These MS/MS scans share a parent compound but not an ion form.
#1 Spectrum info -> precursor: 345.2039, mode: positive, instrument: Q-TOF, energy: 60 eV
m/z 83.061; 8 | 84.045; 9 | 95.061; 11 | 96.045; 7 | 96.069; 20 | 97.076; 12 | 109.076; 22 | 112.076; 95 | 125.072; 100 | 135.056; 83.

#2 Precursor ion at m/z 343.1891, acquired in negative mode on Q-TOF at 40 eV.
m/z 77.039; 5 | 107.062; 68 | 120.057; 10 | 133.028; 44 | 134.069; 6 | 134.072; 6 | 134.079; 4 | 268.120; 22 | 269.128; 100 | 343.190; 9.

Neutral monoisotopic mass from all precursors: 344.1966 from 345.2039 as [M+H]+, 344.1964 from 343.1891 as [M-H]-.
1. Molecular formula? C17H24N6O2
2. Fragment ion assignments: from the [M-H]- precursor, 268.120 C14H14N5O-, 134.072 C7H8N3-, 120.057 C6H6N3-, 107.062 C6H7N2-
3. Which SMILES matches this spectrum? CN1CCOC(CNC(=O)c2n[nH]c3c2CCC3)C1c1cncn1C
